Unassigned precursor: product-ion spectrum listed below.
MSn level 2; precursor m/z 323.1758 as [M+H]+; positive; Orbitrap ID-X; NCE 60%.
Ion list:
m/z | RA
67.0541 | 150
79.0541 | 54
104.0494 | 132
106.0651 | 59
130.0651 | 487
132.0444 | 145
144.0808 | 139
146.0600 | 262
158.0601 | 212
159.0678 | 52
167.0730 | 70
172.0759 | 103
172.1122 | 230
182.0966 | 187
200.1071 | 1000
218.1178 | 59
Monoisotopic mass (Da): 322.1681
What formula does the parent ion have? C20H23N2O2+
m/z 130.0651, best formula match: C9H8N+
Neutral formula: C20H22N2O2
Q: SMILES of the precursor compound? COc1ccccc1NC(=O)c1ccccc1N=C1CCCCC1
Proper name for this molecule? 2-(cyclohexylideneamino)-N-(2-methoxyphenyl)benzamide
